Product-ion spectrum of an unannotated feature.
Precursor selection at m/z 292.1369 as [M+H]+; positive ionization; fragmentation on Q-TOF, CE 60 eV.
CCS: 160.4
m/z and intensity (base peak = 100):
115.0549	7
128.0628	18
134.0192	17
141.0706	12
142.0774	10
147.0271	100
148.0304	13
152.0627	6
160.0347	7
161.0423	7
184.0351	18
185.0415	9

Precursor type [M+H]+; M(neutral) = 292.1369 - 1.0073 = 291.1296 Da.
10 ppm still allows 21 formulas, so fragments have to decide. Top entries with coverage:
C10H20F3NO5 +0.9 ppm, 51%
C16H21NO2S +1.1 ppm, 94%
C13H19F2NO4 +4.8 ppm, 51%
C9H18FN7OS +6.4 ppm, 46%
The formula C16H21NO2S best accounts for the observed fragments, at +1.1 ppm and RDBE 7.
Interpretation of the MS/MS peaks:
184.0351 C12H8S+, loss of C4H14NO2
161.0423 C10H9S+, loss of C6H13NO2
160.0347 C10H8S+, loss of C6H14NO2
147.0271 C9H7S+, loss of C7H15NO2
134.0192 C8H6S+, loss of C8H16NO2
Observed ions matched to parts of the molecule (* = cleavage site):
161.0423 *CCc1csc2ccccc12
160.0347 *CCc1csc2ccccc12
147.0271 *Cc1csc2ccccc12
134.0192 *c1csc2ccccc12
We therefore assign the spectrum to CC(C)(CO)NC(=O)CCCc1csc2ccccc12, a compound of formula C16H21NO2S.
